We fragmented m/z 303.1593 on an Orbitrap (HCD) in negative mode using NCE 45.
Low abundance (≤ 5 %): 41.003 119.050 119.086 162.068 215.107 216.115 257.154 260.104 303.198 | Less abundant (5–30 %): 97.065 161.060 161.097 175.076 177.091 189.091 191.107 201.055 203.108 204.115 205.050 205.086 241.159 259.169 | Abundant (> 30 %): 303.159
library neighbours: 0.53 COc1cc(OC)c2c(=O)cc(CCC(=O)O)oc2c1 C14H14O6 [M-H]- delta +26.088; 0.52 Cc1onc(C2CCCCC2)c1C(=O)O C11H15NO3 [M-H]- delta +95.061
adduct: [M-H]-
formula: C18H24O4
fragments: 259.169 C17H23O2-; 205.050 C11H9O4-; 161.060 C10H9O2-
class: Benzenoids > Benzene and substituted derivatives > Benzoic acids and derivatives
np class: Shikimates and Phenylpropanoids / Coumarins
smiles: CC=CCCC1Cc2cc(O)c(CCCC)c(O)c2C(=O)O1
name: (R)-7-butyl-6,8-dihydroxy-3-[(3E)-pent-3-en-1-yl]-3,4-dihydroisochromen-1-one
reported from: Crassocephalum crepidioides
